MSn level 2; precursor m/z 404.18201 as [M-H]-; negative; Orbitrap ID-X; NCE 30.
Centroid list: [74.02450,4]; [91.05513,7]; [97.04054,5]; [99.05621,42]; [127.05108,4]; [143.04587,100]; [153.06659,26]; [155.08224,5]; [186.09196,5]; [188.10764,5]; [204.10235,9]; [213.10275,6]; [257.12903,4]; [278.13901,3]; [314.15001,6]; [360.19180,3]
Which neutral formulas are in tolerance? C17H31ClF3NO4 (-0.2 ppm), C20H27N3O6 (-1.7 ppm), C26H25F2NO (-2.8 ppm), C13H32FN5O4S2 (+3.2 ppm), C16H29ClFN7S (+3.7 ppm); 49 CHNOPSFCl formulas within 5 ppm
What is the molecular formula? C20H27N3O6
Compound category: Organic acids and derivatives > Carboxylic acids and derivatives > Amino acids, peptides, and analogues
Predicted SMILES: CCOC(=O)C(CCc1ccccc1)NC(C)C(=O)N1C(=O)N(C)CC1C(=O)O
Which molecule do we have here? imidapril
